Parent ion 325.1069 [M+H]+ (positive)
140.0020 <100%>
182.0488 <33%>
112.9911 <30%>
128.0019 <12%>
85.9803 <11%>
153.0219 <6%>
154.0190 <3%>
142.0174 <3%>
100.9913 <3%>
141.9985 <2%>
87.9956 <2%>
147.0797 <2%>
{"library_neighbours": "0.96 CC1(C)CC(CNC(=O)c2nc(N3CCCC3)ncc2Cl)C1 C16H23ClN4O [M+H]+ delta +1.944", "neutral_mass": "324.0989", "formula": "C14H17ClN4O3", "precursor_ion": "C14H18ClN4O3+", "fragments": "182.0488 C8H9ClN3+, 153.0219 C7H6ClN2+, 142.0174 C5H5ClN3+, 140.0020 C5H3ClN3+, 128.0019 C4H3ClN3+, 112.9911 C4H2ClN2+", "smiles": "O=C(NC1(C(=O)O)CCC1)c1nc(N2CCCC2)ncc1Cl", "instrument": "Bruker timsTOF Pro 2", "collision_energy": "60 eV", "ccs": "175.4"}
